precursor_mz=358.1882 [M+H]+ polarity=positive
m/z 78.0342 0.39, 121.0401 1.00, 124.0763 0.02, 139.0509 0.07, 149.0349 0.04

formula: C18H23N5O3
precursor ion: C18H24N5O3+
groups: amide; pyridine
smiles: o1nc(C2CCCCCN2C(=O)c2ccc(C(N)=O)cn2)nc1C(C)C
instrument: Bruker timsTOF Pro 2
collision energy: 60 eV
ccs: 188.0
